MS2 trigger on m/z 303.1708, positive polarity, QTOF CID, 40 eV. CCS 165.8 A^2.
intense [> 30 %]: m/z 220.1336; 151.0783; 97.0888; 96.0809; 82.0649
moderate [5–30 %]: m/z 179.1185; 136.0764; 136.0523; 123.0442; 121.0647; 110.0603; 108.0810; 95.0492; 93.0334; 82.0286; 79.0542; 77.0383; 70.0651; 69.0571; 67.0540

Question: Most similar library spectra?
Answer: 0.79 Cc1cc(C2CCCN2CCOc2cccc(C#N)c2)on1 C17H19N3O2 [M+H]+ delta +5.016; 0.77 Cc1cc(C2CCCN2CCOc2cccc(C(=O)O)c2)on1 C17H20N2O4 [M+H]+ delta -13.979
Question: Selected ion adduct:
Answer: [M+H]+
Question: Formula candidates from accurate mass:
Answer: C17H22N2O3 (+1.6 ppm), C14H26ClF3O (+3.6 ppm), C16H27ClO3 (-4.5 ppm), C11H24F2N2O5 (-6.0 ppm), C17H22F4 (-7.4 ppm); 21 CHNOPSFCl formulas within 10 ppm
Question: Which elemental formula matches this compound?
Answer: C17H22N2O3
Question: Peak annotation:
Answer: 220.1336 C13H18NO2+, 97.0888 C6H11N+, 96.0809 C6H10N+
Question: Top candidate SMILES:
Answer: COc1ccccc1OCCN1CCCC1c1cc(C)no1
